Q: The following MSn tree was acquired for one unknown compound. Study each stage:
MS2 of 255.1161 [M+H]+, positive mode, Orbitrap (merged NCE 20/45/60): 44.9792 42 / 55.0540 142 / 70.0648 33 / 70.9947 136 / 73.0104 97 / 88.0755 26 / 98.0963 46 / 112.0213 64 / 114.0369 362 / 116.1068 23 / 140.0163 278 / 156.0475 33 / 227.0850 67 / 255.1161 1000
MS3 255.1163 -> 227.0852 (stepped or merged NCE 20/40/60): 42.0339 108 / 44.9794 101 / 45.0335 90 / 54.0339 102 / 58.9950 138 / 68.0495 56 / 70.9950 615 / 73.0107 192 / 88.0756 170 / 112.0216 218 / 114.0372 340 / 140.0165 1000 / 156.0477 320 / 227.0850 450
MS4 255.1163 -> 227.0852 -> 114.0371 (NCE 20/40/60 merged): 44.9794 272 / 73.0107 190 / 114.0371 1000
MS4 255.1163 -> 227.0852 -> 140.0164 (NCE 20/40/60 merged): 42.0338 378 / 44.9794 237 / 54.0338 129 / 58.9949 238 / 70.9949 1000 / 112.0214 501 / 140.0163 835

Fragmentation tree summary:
C12H19N2O2S+ -(C2H4)-> C10H15N2O2S+ -(C5H7NO2)-> C5H8NS+
C12H19N2O2S+ -(C2H4)-> C10H15N2O2S+ -(C4H9NO)-> C6H6NOS+
Q: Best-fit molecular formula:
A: C12H18N2O2S
Q: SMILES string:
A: C(=O)(c1sc(C)nc1C)N(CCO)C1CCC1
